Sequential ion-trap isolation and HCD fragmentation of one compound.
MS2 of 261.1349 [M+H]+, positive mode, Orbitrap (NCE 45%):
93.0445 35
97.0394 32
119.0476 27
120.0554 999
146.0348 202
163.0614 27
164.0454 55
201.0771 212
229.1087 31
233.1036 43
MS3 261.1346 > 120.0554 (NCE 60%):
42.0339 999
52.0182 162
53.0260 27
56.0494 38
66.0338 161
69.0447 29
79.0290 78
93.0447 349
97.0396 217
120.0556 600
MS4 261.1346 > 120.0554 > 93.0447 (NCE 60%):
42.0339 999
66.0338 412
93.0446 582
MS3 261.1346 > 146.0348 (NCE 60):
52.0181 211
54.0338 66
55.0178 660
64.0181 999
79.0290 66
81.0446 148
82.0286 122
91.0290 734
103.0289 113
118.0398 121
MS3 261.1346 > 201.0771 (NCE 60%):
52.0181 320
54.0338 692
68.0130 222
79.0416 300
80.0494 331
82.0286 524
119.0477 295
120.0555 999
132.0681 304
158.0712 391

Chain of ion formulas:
C13H17N4O2+ -(C7H11NO2)-> C6H6N3+ -(CHN)-> C5H5N2+
C13H17N4O2+ -(C6H13NO)-> C7H4N3O+
C13H17N4O2+ -(C3H8O)-> C10H9N4O+
Question: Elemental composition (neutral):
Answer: C13H16N4O2
Question: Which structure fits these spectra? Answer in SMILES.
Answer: COC1(CNC(=O)c2cnc3cccnn23)CCC1
